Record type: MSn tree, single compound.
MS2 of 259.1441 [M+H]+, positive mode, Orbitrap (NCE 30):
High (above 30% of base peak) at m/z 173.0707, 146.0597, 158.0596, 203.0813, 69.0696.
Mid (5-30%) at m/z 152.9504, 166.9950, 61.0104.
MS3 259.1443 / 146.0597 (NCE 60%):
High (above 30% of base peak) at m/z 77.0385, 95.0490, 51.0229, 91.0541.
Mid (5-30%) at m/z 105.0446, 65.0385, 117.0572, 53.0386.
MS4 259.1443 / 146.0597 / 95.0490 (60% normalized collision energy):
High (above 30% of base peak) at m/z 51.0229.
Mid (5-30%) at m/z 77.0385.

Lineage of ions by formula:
C15H19N2O2+, minus C6H11NO gives C9H8NO+, minus C3HN gives C6H7O+
formula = C15H18N2O2
smiles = C=C(C)CCNC(=O)C1CC(c2ccccc2)=NO1
